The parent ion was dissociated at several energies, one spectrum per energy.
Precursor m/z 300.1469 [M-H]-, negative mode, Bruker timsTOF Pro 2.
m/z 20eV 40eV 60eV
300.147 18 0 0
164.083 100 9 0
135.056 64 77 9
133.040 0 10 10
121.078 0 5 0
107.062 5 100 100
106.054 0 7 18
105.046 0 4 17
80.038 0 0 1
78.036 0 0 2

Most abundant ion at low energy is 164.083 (C8H10N3O-); at high energy it is 107.062 (C6H7N2-).
1. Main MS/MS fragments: 164.083 C8H10N3O-; 135.056 C7H7N2O-; 133.040 C7H5N2O-; 107.062 C6H7N2-; 106.054 C6H6N2-; 105.046 C6H5N2-
2. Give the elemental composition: C15H19N5O2
3. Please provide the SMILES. Cn1nc(C(=O)NC2(c3ncc[nH]3)CCOC2)cc1C1CC1
